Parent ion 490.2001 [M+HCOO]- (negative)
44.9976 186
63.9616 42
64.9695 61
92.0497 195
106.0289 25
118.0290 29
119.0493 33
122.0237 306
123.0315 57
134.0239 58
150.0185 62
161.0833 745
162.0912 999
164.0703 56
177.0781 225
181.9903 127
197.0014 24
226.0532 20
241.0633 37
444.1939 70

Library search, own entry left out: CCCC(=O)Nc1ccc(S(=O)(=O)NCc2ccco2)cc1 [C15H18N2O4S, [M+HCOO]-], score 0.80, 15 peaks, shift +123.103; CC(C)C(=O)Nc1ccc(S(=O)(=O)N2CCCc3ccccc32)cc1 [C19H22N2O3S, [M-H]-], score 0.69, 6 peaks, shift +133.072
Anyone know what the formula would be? C23H31N3O4S
Inferred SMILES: CC(C)C(=O)Nc1ccc(S(=O)(=O)NCCCN2CCOC(c3ccccc3)C2)cc1
Which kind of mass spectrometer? Orbitrap ID-X
Energy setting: 60% (normalized)
